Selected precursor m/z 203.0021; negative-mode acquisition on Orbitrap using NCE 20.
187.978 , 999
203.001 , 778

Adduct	[M-H]-
Formula	C7H8O5S
Neutral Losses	CH3 (a methyl radical) to 187.978
Rdbe	4
Class	Benzenoids > Phenols > Methoxyphenols
Groups	phenol, methoxy, sulfonic acid, benzene ring
Name	4-hydroxy-3-methoxybenzenesulfonic acid
Smiles	COc1cc(S(=O)(=O)O)ccc1O
